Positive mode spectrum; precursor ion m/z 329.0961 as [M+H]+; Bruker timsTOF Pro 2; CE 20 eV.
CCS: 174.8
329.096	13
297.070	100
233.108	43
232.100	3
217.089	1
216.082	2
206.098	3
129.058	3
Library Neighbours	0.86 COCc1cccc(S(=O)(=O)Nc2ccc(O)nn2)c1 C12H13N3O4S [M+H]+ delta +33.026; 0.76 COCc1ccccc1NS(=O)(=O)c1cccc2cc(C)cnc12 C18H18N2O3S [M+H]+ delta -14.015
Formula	C17H16N2O3S
Fragments	297.070 C16H13N2O2S+; 129.058 C9H7N+
Neutral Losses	CH4O (methanol) to 297.070
Groups	methoxy, aniline nitrogen, sulfonamide, benzene ring, pyridine
Name	N-[3-(methoxymethyl)phenyl]quinoline-6-sulfonamide
Smiles	c1(S(=O)(=O)Nc2cccc(COC)c2)ccc2ncccc2c1
